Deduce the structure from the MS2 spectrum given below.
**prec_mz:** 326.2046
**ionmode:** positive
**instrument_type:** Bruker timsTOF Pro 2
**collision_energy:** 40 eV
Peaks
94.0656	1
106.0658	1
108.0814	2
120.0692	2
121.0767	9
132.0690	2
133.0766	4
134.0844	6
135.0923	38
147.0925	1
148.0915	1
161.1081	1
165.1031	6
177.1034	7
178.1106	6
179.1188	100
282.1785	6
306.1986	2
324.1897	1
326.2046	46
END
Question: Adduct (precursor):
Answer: [M+H]+
Question: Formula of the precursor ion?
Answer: C17H26F2N3O+
Question: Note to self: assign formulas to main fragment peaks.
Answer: 179.1188 C10H15N2O+; 177.1034 C10H13N2O+; 165.1031 C9H13N2O+
Question: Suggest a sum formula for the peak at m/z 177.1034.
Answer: C10H13N2O+
Question: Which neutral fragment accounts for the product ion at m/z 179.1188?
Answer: C7H11F2N
Question: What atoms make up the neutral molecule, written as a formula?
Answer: C17H25F2N3O
Question: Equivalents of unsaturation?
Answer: 6
Question: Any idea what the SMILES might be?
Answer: C1CN(c2ccc(CNC3CCCCCC3(F)F)cn2)CCO1
